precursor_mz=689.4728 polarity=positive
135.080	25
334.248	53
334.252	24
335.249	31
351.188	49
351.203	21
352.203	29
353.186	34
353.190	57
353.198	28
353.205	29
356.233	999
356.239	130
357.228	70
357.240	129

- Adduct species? [2M+Na]+
- Molecular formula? C19H31N3O2
- Proposed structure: CC(C(=O)N1CCCC1)N1CCN(C(=O)CC2=CCCCC2)CC1
- MS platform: Bruker timsTOF Pro 2
- Which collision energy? 40 eV
- Collision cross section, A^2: 264.6
